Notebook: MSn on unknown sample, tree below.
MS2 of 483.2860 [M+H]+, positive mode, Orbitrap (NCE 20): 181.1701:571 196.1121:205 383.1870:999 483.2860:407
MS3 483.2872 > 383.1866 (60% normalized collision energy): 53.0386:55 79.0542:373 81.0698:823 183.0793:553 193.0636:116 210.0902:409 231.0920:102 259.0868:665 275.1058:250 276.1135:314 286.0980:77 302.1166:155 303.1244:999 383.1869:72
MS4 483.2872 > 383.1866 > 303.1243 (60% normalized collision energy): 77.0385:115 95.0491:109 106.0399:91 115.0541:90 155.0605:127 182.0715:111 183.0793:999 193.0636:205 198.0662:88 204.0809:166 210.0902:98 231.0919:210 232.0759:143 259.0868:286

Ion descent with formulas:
C29H35N6O+ -(C5H12N2)-> C24H23N4O+ -(C6H8)-> C18H15N4O+
Which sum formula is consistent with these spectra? C29H34N6O
Compound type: Benzene and substituted derivatives / Diphenylethers
Annotated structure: CN1CCN(C2CCC(n3cc(-c4ccc(Oc5ccccc5)cc4)c4c(N)ncnc43)CC2)CC1
